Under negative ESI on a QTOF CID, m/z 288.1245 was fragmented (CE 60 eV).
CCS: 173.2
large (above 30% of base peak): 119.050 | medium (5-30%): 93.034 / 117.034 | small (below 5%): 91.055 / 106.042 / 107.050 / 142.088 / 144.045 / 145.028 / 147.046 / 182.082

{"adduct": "[M-H]-", "neutral_mass": "289.1314", "formula": "C16H19NO4", "fragments": "119.050 C8H7O-; 117.034 C8H5O-; 93.034 C6H5O-", "groups": "carboxylic acid, amide, benzene ring", "smiles": "O=C(NC1(C(=O)O)CCCCC1)C1Cc2ccccc2O1"}
